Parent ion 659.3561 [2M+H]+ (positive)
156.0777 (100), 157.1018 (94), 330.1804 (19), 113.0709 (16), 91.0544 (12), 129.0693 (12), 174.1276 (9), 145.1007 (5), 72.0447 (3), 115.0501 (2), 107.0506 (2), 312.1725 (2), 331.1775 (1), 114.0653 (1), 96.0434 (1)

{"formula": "C18H23N3O3", "fragments": "330.1804 C18H24N3O3+; 157.1018 C12H13+; 156.0777 C6H10N3O2+", "smiles": "Cc1noc(C)c1NC(=O)NC(c1ccccc1)C1(CO)CCC1", "instrument": "Bruker timsTOF Pro 2", "collision_energy": "40 eV", "ccs": "253.4"}
